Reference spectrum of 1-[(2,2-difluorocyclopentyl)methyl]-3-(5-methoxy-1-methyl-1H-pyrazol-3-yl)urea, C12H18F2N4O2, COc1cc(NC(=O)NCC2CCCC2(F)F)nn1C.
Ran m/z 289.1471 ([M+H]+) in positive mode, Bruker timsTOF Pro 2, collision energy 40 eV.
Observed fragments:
mz <- c(154.0615, 128.0826, 139.0383, 113.0589, 138.0304, 126.0666, 136.0940, 111.0194, 153.0778)
y <- c(1.00, 0.23, 0.17, 0.15, 0.04, 0.04, 0.02, 0.02, 0.02)
annotation <- c("C6H8N3O2+", "C5H10N3O+", "C5H5N3O2+", NA, "C5H4N3O2+", "C5H8N3O+", "C6H12F2N+", NA, NA)
